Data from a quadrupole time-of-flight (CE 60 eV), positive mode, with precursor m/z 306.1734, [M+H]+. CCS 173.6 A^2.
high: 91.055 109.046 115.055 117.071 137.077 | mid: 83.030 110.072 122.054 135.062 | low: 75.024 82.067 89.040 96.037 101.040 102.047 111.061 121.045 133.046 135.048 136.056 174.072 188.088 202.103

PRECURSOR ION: C15H21FN5O+
FRAGMENTS: 137.077 C9H10F+, 135.062 C9H8F+, 122.054 C8H7F+, 110.072 C5H8N3+, 109.046 C7H6F+
DIAGNOSTIC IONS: 109.046 = fluorobenzyl
FORMULA: C15H20FN5O
GROUPS: urea; benzene ring; aryl fluoride
SMILES: Cc1cc(F)ccc1C(C)n1cc(C(C)(C)NC(N)=O)nn1
NAME: (2-{1-[(1R)-1-(4-fluoro-2-methylphenyl)ethyl]-1H-1,2,3-triazol-4-yl}propan-2-yl)urea
